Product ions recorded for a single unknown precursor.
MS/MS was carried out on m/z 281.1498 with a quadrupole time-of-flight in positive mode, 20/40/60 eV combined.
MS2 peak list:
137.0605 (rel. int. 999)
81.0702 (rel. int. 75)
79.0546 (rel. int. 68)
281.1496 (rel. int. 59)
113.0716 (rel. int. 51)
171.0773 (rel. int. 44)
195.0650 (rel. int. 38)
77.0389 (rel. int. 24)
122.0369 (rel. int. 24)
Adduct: [M+H]+
Formula: C14H20N2O4
Smiles: CCc1oc(C(=O)N2CCN(C(=O)CO)CC2)cc1C
